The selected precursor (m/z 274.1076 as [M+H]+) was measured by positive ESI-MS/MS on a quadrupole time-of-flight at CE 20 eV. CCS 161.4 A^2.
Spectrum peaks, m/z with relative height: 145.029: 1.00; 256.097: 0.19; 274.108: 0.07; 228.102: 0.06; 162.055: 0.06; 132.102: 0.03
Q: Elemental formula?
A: C15H15NO4
Q: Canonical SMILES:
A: O=C(NC1CCC(C(=O)O)C1)c1cc2ccccc2o1
